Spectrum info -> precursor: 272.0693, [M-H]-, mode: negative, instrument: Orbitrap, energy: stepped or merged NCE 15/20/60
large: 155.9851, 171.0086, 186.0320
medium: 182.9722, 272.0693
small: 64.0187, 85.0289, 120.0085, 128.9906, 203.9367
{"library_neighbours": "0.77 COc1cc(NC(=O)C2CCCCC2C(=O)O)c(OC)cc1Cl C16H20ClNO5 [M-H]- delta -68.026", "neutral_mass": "273.0768", "formula": "C12H16ClNO4", "fragments": "186.0320 C8H9ClNO2-, 85.0289 C4H5O2-, 64.0187 C4H2N-", "smiles": "COc1cc(NC(=O)CCCO)c(OC)cc1Cl"}
